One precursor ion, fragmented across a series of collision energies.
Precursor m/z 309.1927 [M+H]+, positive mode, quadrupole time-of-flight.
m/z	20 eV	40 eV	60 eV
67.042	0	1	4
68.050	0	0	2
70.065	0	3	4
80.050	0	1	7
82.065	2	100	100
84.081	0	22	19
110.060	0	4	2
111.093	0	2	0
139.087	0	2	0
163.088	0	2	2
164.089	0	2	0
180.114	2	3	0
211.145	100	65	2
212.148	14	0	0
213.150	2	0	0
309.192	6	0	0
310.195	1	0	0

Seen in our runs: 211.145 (C11H19N2O2+) tops the low-energy scan, 82.065 (C5H8N+) tops the high-energy scan.
What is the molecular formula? C15H24N4O3
Identify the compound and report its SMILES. CCc1nc(C2CCCN2CC(=O)NCC2CCOC2)no1
